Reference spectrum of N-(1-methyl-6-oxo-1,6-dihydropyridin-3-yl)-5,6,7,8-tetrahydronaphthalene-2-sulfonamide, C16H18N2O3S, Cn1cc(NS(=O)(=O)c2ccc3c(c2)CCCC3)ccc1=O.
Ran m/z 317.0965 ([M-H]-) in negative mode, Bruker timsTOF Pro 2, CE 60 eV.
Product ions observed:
x = np.array([195.048, 108.033, 131.086, 123.056, 147.082, 63.962, 185.002, 119.050, 141.012, 122.049, 237.104, 145.065])
rel = np.array([100, 62, 54, 30, 23, 15, 9, 7, 3, 3, 3, 2])
annotation = ["C10H11O2S-", "C5H4N2O-", "C10H11-", "C6H7N2O-", "", "O2S-", "C6H5N2O3S-", "", "C5H5N2OS-", "C6H6N2O-", "", ""]
